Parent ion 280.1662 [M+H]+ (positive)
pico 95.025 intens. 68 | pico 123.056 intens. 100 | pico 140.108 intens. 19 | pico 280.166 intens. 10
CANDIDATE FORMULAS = C14H21N3O3 (+2.3 ppm), C12H26NO4P (-3.7 ppm), C8H22N7O2P (+6.0 ppm), C12H18FN7 (-6.6 ppm), C14H24ClF2N (+8.6 ppm); 11 CHNOPSFCl formulas within 10 ppm
FORMULA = C14H21N3O3
FRAGMENTS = 140.108 C8H14NO+, 123.056 C6H7N2O+, 95.025 C4H3N2O+
SMILES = CCn1cc(C(=O)N2CCCCC2CCC(=O)O)cn1
INSTRUMENT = Bruker timsTOF Pro 2
COLLISION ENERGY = stepped 20/40/60 eV
CCS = 162.4
